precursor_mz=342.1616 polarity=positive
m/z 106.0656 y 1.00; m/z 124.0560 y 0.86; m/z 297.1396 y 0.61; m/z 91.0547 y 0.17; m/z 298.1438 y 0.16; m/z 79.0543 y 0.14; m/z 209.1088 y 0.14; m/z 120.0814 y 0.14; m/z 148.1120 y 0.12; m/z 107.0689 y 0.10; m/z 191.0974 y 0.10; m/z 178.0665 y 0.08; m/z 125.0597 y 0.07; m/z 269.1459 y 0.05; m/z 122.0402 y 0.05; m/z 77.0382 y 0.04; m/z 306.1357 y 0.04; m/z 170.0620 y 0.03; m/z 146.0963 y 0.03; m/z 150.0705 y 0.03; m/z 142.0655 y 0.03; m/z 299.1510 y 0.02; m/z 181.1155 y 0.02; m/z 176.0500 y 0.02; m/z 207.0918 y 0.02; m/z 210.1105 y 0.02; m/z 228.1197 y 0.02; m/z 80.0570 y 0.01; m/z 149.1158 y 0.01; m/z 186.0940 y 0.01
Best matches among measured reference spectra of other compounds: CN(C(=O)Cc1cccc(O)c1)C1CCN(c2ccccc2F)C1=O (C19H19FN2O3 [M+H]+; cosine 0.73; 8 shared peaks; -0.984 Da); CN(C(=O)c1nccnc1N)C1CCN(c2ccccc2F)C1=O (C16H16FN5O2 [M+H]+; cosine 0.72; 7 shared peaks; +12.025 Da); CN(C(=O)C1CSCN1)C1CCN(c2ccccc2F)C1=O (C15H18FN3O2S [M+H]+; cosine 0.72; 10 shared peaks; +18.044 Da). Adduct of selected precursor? [M+H]+. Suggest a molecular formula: C19H20FN3O2. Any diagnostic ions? 91.0547 = benzyl/tropylium, 77.0382 = phenyl. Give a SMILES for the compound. O=C1C(N(C)C(=O)C(N)c2ccccc2)CCN1c1ccccc1F. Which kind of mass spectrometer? Bruker timsTOF Pro 2. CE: 40 eV. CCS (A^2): 182.9.
